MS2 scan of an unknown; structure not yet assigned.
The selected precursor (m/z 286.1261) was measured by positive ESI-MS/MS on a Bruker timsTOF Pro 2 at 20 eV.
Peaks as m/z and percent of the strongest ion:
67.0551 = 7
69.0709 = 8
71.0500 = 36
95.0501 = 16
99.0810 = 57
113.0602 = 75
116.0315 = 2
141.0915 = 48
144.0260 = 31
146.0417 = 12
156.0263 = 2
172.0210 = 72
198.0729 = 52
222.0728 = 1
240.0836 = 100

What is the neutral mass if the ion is [M+H]+? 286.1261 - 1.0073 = 285.1188 Da.
Mass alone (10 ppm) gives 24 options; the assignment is C14H17F2NO3, error +4.1 ppm, RDBE 6.
Candidate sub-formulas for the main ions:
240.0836 C12H12F2NO2+, loss of ethanol (C2H6O)
198.0729 C10H10F2NO+, loss of C4H8O2
172.0210 C7H4F2NO2+, loss of C7H14O
113.0602 C6H9O2+, loss of C8H9F2NO
99.0810 C6H11O+, loss of C8H7F2NO2
Answer: N-(2,4-difluoro-6-hydroxyphenyl)-2-(3-ethoxycyclobutyl)acetamide; C14H17F2NO3; CCOC1CC(CC(=O)Nc2c(O)cc(F)cc2F)C1
